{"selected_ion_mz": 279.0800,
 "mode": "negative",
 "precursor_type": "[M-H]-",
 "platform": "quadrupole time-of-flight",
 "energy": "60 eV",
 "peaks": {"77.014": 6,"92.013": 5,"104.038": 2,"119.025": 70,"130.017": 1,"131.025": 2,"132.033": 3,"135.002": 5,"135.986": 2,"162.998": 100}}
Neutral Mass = 280.0882
Candidate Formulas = C11H18F2N2S2 (-2.4 ppm), C13H16N2O3S (-3.2 ppm), C13H13F5O (-4.9 ppm), C10H14F6O2 (-9.0 ppm), C14H14F2N2S (+9.6 ppm); 37 CHNOPSFCl formulas within 10 ppm
Formula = C13H16N2O3S
Fragments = 162.998 C7H3N2OS-, 135.002 C6H3N2S-, 132.033 C7H4N2O-
Smiles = COc1ccc2nc(SCC3COCOC3)[nH]c2c1
